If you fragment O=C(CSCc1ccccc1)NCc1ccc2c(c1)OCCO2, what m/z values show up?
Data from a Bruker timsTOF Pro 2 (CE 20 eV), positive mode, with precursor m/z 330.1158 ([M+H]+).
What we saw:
mz,intensity
91.055,12
149.060,100
239.107,6
CCS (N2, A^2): 175.6
